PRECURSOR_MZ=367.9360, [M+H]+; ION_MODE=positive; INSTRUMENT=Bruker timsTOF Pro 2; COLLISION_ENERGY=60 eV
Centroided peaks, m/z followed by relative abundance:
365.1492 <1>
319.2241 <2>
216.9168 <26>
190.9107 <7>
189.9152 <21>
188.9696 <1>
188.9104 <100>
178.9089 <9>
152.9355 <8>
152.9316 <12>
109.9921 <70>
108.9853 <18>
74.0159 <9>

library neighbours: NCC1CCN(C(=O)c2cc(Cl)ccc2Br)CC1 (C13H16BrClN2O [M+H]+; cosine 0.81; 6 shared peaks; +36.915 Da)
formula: C11H11BrClNO4S
rdbe: 6
groups: carboxylic acid; sulfonamide; benzene ring; pyrrolidine; aryl chloride; aryl bromide
smiles: O=C(O)C1CCCN1S(=O)(=O)c1cccc(Br)c1Cl
name: 1-(3-bromo-2-chlorobenzenesulfonyl)pyrrolidine-2-carboxylic acid
